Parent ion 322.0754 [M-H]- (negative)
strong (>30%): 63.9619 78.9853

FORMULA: C15H17NO5S
SMILES: CS(=O)(=O)c1cc(NC(=O)CC2C=CCC2)cc(C(=O)O)c1
INSTRUMENT: Orbitrap ID-X
COLLISION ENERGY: 60% (normalized)
